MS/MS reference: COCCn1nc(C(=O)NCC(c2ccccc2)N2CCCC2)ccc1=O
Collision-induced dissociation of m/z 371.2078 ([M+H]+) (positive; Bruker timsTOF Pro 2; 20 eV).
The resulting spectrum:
strong (>30%): 300.1356 [C16H18N3O3+] 371.2084 [C20H27N4O3+] 268.1089 [C15H14N3O2+]
medium (5-30%): 181.0612 [C8H9N2O3+]
